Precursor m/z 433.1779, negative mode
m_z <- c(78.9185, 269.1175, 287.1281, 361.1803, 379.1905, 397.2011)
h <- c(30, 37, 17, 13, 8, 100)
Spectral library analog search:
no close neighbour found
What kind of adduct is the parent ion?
[M+Cl]-
Computed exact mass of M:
398.2093
Candidate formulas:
C18H31N4O4P (+0.5 ppm), C24H30O5 (-2.1 ppm), C13H32ClN8O2P (+2.7 ppm), C17H30N6O3S (-3.8 ppm); 40 CHNOPSFCl formulas within 5 ppm
State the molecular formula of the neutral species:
C24H30O5
Exercise: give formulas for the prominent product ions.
397.2011 C24H29O5-; 287.1281 C17H19O4-; 269.1175 C17H17O3-
What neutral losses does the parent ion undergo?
ClH (hydrogen chloride) to 397.2011
What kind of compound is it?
Fatty alcohols
Compound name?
beraprost
Annotated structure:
CC#CCC(C)C(O)C=CC1C(O)CC2Oc3c(CCCC(=O)O)cccc3C21
Instrument:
Orbitrap ID-X, MSn scans merged into one pseudo-MS2
CE:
stepped or merged NCE 15/20/40/60
